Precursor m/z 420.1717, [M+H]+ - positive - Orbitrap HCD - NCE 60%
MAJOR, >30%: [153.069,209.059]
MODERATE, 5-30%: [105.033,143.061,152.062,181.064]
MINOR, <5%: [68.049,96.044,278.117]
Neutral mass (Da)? 419.1645
Major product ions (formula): 209.059 C14H9O2+; 181.064 C13H9O+; 153.069 C12H9+; 152.062 C7H7FN3+; 143.061 C6H8FN2O+
What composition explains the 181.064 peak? C13H9O+
Which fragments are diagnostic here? 105.033 = benzoyl
Predicted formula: C24H22FN3O3
Unsaturation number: 15
Which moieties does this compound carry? amide, ketone, benzene ring, pyrrolidine, pyrimidine, aryl fluoride
SMILES: c1(C(=O)c2ccccc2C(=O)N2CCC(Oc3ncnc(CC)c3F)C2)ccccc1
